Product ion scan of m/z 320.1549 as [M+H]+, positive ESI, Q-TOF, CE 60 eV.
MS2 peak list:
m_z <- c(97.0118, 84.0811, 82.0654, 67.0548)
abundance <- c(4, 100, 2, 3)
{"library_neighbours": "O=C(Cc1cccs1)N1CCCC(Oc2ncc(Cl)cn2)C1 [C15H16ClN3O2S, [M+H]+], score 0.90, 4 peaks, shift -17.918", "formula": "C15H21N5OS", "fragments": "97.0118 C5H5S+, 84.0811 C5H10N+", "diagnostic_ions": "84.0811 = tetrahydropyridinium (piperidine type)", "groups": "amide, secondary amine, piperidine, thiophene", "smiles": "CC(CNC(=O)c1ncn(C2CCCNC2)n1)c1ccsc1", "name": "1-(piperidin-3-yl)-N-[2-(thiophen-3-yl)propyl]-1H-1,2,4-triazole-3-carboxamide"}
